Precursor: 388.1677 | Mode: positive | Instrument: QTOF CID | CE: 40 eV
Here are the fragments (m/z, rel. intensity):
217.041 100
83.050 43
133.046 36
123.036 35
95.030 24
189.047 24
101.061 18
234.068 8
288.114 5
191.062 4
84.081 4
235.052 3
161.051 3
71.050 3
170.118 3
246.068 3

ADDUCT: [M+H]+
FORMULA: C20H22FN3O4
SMILES: CCC1CN(C(=O)c2ccc(=O)n(-c3ccc(F)cc3)n2)CC2(CCOC2)O1
